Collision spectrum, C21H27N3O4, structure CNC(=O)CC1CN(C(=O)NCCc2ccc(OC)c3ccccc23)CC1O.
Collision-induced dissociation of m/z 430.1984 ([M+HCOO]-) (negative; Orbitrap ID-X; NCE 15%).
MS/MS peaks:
Weak: 203.103 430.198 | Medium: 157.098 [C7H13N2O2-] 384.193 [C21H26N3O4-] | Strong: 44.998
